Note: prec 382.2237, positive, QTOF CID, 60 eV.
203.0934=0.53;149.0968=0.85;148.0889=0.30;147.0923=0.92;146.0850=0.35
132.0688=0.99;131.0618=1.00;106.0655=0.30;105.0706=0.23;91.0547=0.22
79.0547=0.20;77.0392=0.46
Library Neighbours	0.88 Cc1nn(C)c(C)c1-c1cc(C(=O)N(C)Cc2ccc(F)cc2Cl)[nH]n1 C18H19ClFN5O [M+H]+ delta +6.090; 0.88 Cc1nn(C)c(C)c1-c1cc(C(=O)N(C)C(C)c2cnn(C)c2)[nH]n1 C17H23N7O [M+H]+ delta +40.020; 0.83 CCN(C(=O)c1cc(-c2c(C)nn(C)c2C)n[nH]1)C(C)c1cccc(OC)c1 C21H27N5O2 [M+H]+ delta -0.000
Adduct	[M+H]+
Candidate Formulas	C21H27N5O2 (-0.1 ppm), C15H33Cl2N7 (-2.7 ppm), C16H33ClFN5S (+9.2 ppm), C19H37Cl2NO2 (-9.7 ppm); 36 CHNOPSFCl formulas within 10 ppm
Formula	C21H27N5O2
Fragments	203.0934 C10H11N4O+, 149.0968 C10H13O+, 105.0706 C8H9+, 91.0547 C7H7+, 77.0392 C6H5+
Groups	amide, methoxy, benzene ring, pyrazole
Smiles	COc1c(C)cc(CN(C)C(=O)c2cc(-c3c(C)nn(C)c3C)n[nH]2)cc1C
